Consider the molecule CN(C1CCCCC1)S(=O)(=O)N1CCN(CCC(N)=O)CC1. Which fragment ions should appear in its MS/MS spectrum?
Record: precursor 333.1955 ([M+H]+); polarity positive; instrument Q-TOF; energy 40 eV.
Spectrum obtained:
{274.159, 0.322}
{192.081, 0.327}
{179.049, 0.679}
{163.054, 1.000}
{126.128, 0.497}
{115.087, 0.063}
{99.092, 0.925}
{97.076, 0.260}
